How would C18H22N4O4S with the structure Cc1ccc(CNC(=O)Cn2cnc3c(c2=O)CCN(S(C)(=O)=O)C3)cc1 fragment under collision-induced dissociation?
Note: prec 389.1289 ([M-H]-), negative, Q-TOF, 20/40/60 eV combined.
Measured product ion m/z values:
78.9868 100 CH3O2S-
389.1296 76 C18H21N4O4S-
242.0608 71 C9H12N3O3S-
228.0446 20 C8H10N3O3S-
63.9629 18 O2S-
150.0684 12 C7H8N3O-
148.0514 3 C7H6N3O-
162.0669 2 C8H8N3O-
CCS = 192.8
